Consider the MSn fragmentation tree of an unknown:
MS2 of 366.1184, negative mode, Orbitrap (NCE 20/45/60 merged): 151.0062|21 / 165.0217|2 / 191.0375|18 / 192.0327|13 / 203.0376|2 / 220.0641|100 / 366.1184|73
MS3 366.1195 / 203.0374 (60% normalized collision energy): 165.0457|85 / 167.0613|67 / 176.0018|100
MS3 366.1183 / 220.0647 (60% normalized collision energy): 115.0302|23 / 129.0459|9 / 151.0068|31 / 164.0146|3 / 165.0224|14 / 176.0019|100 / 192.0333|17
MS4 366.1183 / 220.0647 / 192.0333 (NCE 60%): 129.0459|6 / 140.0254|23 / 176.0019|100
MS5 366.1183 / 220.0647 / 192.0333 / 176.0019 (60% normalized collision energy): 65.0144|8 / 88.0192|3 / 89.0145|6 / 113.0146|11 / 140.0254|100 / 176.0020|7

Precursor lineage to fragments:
C18H19ClF2N3O-, minus C7H11F2NO gives C11H8ClN2-
C18H19ClF2N3O-, minus C7H8F2O gives C11H11ClN3-, minus C2H4 gives C9H7ClN3-, minus CH4 gives C8H3ClN3-
Question: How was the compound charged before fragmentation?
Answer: [M-H]-
Question: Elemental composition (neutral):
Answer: C18H20ClF2N3O
Question: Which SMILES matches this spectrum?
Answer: O=C(C1CCC(F)(F)CC1)N1CCCC1c1nc2ccc(Cl)cc2[nH]1
